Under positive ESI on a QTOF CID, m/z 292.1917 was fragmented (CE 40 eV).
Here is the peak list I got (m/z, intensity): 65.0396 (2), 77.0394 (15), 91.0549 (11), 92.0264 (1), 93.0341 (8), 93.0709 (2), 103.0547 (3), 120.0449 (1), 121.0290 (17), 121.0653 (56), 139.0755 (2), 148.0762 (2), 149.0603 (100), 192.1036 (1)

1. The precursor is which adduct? [M+H]+
2. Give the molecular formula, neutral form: C17H25NO3
3. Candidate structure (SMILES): CCOc1cccc(C(=O)N2CCOCC2CC(C)C)c1
